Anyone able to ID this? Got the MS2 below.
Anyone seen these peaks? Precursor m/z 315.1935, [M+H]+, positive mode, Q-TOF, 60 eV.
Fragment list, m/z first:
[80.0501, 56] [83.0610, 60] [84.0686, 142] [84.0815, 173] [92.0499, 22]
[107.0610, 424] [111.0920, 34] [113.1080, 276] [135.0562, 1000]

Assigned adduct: [M+H]+. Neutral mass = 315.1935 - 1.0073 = 314.1862 Da.
Candidates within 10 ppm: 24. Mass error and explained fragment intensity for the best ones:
C13H23FN6O2 -1.4 ppm, 100%
C16H22N6O +2.3 ppm, 100%
C14H27N4O2P -3.0 ppm, 100%
Rather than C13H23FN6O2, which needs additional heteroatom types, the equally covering C16H22N6O is selected (+2.3 ppm, RDBE 9).
Explaining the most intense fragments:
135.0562 C7H7N2O+, loss of C9H16N4
113.1080 C6H13N2+, loss of C10H10N4O
111.0920 C6H11N2+, loss of C10H12N4O
107.0610 C6H7N2+, loss of C10H16N4O
84.0815 C5H10N+, loss of C11H13N5O
84.0686 C4H8N2+, loss of C12H15N4O
83.0610 C4H7N2+, loss of C12H16N4O
80.0501 C5H6N+, loss of C11H17N5O
Fragment-to-structure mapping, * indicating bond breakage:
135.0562 *C(=O)Nc1cnccc1C
113.1080 *C1CN(*)CCN1CC
111.0920 *C1CN(*)CCN1CC
107.0610 *Nc1cnccc1C
The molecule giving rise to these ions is CCN1CCN(C(=O)Nc2cnccc2C)CC1c1ncc[nH]1 (C16H22N6O).
